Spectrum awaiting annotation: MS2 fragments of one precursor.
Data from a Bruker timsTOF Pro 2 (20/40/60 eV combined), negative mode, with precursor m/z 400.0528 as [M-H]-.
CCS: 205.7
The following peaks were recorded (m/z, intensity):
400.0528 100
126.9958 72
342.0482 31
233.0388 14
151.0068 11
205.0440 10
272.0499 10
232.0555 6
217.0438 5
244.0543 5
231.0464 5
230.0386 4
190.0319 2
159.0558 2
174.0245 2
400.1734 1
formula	C19H16ClN3O3S
smiles	CC(=O)Nc1ccc(-c2csc(NC(=O)COc3ccc(Cl)cc3)n2)cc1
